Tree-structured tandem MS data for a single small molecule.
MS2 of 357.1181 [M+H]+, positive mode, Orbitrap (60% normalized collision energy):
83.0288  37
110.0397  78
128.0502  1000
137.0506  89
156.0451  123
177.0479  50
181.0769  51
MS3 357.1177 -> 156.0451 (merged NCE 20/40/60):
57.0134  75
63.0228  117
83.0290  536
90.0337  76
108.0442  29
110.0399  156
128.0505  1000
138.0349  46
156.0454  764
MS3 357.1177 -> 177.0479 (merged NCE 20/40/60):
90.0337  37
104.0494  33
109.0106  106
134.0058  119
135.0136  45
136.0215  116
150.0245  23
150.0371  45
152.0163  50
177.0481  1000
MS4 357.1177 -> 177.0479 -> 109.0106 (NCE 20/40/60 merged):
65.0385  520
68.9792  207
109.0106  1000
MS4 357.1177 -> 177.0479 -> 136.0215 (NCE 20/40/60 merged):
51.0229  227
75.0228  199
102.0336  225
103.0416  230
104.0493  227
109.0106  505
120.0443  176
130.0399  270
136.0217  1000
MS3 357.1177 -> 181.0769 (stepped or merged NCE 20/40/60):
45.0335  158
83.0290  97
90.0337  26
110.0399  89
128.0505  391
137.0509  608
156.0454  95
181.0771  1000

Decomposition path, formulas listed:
C18H18FN4OS+ -(C8H12FN3S)-> C10H6NO+
C18H18FN4OS+ -(C9H9FN2O)-> C9H9N2S+ -(C2H3N)-> C7H6NS+
C18H18FN4OS+ -(C9H8N2S)-> C9H10FN2O+
Formula: C18H17FN4OS
Smiles: Cc1cc(F)cnc1C(=O)N1CCN(c2nsc3ccccc23)CC1
